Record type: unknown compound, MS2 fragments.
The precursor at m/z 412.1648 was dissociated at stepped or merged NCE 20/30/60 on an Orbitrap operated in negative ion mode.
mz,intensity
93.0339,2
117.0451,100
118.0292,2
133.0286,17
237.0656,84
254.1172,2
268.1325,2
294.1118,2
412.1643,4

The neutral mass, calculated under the [M-H]- assumption, is 412.1648 + 1.0073 = 413.1721 Da.
How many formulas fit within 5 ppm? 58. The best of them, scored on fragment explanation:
C11H28N9O4PS -0.4 ppm, 98%
C18H20FN9O2 -0.8 ppm, 99%
C19H24N7O2P -2.0 ppm, 99%
C25H23N3O3 -4.5 ppm, 100%
Parsimony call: C25H23N3O3 (-4.5 ppm, RDBE 16) beats C18H20FN9O2, which covers the fragments equally but needs more heteroatom kinds.
Going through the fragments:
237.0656 C14H9N2O2-, loss of C11H13NO
133.0286 C8H5O2-, loss of C17H17N3O
117.0451 C7H5N2-, loss of C18H17NO3
Explained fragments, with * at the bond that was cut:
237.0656 *Oc1ccccc1C(=O)Nc1ccc(C#N)cc1
117.0451 *Nc1ccc(C#N)cc1
Taken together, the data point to c1(NC(=O)c2ccccc2OCC(=O)Nc2c(C)cccc2CC)ccc(C#N)cc1 (C25H23N3O3).
